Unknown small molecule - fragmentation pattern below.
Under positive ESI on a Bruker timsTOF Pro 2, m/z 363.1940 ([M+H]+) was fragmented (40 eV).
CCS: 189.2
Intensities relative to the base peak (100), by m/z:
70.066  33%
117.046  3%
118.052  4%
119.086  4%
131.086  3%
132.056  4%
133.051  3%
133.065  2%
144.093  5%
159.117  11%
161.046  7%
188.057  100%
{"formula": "C20H22N6O", "groups": "urea, benzene ring, pyrrolidine, pyrazole, pyrimidine", "smiles": "n1cc(NC(=O)N2CCCC2c2c(C)cccc2C)cn1-c1ncccn1", "name": "2-(2,6-dimethylphenyl)-N-[1-(pyrimidin-2-yl)-1H-pyrazol-4-yl]pyrrolidine-1-carboxamide"}
